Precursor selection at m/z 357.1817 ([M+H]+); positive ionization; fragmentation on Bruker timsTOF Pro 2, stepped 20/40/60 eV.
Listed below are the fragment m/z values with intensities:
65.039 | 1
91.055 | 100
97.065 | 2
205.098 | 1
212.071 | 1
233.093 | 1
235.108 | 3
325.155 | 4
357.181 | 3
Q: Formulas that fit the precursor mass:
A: C20H24N2O4 (+2.3 ppm), C10H22F2N8O4 (+3.4 ppm), C18H21FN6O (-4.7 ppm); 58 CHNOPSFCl formulas within 10 ppm
Q: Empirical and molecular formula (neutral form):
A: C20H24N2O4
Q: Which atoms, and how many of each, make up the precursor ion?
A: C20H25N2O4+
Q: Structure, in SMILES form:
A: COC1(CNC(=O)c2ccnc(OCc3ccccc3)c2)CCOCC1
